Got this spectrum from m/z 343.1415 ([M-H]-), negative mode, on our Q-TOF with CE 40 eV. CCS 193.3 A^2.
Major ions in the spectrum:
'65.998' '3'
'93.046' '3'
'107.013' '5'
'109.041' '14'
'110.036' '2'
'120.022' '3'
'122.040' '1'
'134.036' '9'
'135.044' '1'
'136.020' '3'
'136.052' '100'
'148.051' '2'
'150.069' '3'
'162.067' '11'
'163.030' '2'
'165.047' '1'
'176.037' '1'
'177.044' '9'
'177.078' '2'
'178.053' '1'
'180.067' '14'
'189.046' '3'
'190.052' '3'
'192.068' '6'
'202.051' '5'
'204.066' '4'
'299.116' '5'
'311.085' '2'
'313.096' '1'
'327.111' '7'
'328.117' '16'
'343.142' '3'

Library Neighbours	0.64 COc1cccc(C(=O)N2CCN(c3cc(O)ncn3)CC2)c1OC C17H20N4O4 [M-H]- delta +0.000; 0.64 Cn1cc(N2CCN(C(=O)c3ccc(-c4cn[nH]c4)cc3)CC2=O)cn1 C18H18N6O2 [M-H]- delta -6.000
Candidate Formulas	C16H28Cl2F2O (+0.7 ppm), C17H20N4O4 (+0.9 ppm), C14H21FN4O5 (-2.4 ppm), C13H27F2N2O2PS (-3.2 ppm), C11H21N8O3P (+3.9 ppm); 62 CHNOPSFCl formulas within 10 ppm
Formula	C17H20N4O4
Fragments	328.117 C16H16N4O4-; 180.067 C9H10NO3-; 162.067 C8H8N3O-; 136.052 C6H6N3O-; 109.041 C5H5N2O-
Smiles	COc1ccc(C(=O)N2CCN(c3cc(O)ncn3)CC2)cc1OC
